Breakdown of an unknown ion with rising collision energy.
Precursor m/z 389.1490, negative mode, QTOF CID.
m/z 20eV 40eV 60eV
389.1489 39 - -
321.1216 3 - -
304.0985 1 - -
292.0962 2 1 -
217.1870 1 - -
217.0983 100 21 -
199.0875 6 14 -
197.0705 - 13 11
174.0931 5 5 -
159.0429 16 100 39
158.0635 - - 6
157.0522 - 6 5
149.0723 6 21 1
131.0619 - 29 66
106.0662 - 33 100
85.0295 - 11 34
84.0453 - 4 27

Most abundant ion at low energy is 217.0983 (C12H13N2O2-); at high energy it is 106.0662 (C7H8N-).
1. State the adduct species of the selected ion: [M-H]-
2. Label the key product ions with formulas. 217.0983 C12H13N2O2-, 199.0875 C12H11N2O-, 197.0705 C12H9N2O-, 159.0429 C8H6F3-, 149.0723 C8H9N2O-, 131.0619 C8H7N2-, 106.0662 C7H8N-, 84.0453 C4H6NO-
3. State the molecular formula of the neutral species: C21H21F3N2O2
4. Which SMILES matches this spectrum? CN(C(=O)C1CC1)c1ccccc1C(=O)NCCc1ccc(C(F)(F)F)cc1
